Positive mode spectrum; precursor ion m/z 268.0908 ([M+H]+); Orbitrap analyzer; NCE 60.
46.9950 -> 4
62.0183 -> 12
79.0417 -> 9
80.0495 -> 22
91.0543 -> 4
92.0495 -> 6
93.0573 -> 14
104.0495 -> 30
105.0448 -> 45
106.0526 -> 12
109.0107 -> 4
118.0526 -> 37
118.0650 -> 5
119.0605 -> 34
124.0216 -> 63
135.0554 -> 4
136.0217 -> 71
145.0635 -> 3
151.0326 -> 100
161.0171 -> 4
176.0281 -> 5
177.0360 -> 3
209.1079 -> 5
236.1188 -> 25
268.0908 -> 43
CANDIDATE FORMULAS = C10H16F2NO3P (-0.2 ppm), C15H13N3S (+1.9 ppm), C7H14F5N3S (+2.5 ppm), C14H15ClFNO (+3.4 ppm), C13H15FNO2P (+4.0 ppm); 11 CHNOPSFCl formulas within 5 ppm
FORMULA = C15H13N3S
FRAGMENTS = 176.0281 C8H6N3S+, 161.0171 C8H5N2S+, 104.0495 C7H6N+, 93.0573 C6H7N+, 92.0495 C6H6N+, 91.0543 C7H7+, 80.0495 C5H6N+, 79.0417 C5H5N+
GROUPS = aniline nitrogen, benzene ring, pyridine, thiazole
SMILES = Cc1cccc(Nc2nc(-c3ccncc3)cs2)c1
